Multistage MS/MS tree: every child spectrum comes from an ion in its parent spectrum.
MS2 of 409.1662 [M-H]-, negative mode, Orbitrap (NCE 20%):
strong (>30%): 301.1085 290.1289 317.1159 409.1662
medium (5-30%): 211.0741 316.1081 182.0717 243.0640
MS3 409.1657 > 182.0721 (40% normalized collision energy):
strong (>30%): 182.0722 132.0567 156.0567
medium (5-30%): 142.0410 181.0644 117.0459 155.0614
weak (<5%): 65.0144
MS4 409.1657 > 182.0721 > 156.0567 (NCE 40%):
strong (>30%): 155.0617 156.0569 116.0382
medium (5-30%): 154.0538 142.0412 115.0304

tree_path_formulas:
C25H21N4O2- -(C14H13NO2)-> C11H8N3- -(C2H2)-> C9H6N3-
Q: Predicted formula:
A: C25H22N4O2
Q: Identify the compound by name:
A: 4-(2-methoxyphenyl)-2-methyl-N-phenyl-1,4-dihydropyrimido[1,2-a]benzimidazole-3-carboxamide
Q: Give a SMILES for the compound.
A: COc1ccccc1C1C(C(=O)Nc2ccccc2)=C(C)Nc2nc3ccccc3n21
